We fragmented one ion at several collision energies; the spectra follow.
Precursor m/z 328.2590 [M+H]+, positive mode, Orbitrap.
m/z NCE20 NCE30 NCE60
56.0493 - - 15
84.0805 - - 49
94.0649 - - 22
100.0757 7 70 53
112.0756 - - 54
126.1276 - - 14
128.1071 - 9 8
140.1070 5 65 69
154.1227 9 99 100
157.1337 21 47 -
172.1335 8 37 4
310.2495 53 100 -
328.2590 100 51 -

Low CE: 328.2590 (C17H34N3O3+) most intense. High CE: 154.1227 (C9H16NO+) most intense.
FRAGMENTS: 310.2495 C17H32N3O2+; 172.1335 C9H18NO2+; 157.1337 C8H17N2O+; 154.1227 C9H16NO+; 140.1070 C8H14NO+; 126.1276 C8H16N+; 112.0756 C6H10NO+; 100.0757 C5H10NO+
FORMULA: C17H33N3O3
SMILES: CC(C)N1CCC(C(=O)NCC(C)(O)CN2CCOCC2)CC1
